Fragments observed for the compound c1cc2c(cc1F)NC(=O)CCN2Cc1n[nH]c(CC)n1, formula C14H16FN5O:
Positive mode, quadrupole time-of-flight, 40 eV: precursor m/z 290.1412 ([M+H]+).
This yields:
83.0487 5
98.0716 50 C4H8N3+
110.0404 8 C6H5FN+
110.0715 21 C5H8N3+
125.0507 3 C6H6FN2+
126.0590 11 C6H7FN2+
137.0516 14 C7H6FN2+
139.0665 13 C7H8FN2+
150.0597 2 C8H7FN2+
151.0670 100 C8H8FN2+
163.0670 45 C9H8FN2+
175.0671 17 C10H8FN2+
180.0700 3
193.0789 2 C10H10FN2O+
272.1318 6 C14H15FN5+
